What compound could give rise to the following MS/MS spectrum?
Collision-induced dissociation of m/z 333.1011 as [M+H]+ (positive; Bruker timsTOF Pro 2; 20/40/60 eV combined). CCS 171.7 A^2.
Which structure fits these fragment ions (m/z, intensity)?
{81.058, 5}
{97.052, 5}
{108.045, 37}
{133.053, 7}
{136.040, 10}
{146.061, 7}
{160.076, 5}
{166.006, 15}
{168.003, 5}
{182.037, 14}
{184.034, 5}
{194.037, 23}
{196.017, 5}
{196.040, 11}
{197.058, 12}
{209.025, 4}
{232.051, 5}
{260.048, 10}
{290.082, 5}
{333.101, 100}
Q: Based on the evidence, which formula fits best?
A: C17H17ClN2O3
Q: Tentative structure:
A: COc1ccc(Cl)c2c1N(C(=O)c1cccc(=O)n1C)CCC2
